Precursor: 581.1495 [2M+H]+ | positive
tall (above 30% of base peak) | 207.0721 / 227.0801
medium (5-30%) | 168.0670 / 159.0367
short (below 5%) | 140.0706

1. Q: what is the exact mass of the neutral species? 290.0701
2. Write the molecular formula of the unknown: C12H13F3N2OS
3. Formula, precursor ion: C24H27F6N4O2S2+
4. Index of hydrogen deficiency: 6
5. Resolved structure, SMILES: CC(CNc1cc(C#N)ccc1C(F)(F)F)S(C)=O
6. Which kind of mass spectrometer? Bruker timsTOF Pro 2
7. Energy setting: 60 eV
8. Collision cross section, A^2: 215.1
